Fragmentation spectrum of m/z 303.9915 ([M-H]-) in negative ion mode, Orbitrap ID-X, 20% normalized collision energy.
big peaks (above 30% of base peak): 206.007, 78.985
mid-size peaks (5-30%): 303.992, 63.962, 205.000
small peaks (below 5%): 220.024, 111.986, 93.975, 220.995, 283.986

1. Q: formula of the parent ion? C11H8F2NO3S2-
2. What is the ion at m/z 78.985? CH3O2S-
3. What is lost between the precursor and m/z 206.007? CH3FO2S
4. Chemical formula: C11H9F2NO3S2
5. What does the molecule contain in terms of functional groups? aniline nitrogen; sulfonamide; benzene ring; thiophene; aryl fluoride
6. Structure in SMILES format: N(c1sccc1Oc1ccc(F)cc1F)S(C)(=O)=O
